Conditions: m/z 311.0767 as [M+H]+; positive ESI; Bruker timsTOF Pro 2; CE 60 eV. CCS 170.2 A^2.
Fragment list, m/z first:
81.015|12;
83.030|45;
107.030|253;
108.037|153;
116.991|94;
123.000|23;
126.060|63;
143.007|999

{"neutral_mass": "310.0684", "fragments": "108.037 C7H5F+", "formula": "C15H13ClF2N2O", "smiles": "CC(=O)Nc1cc(NCc2ccc(Cl)cc2F)ccc1F"}
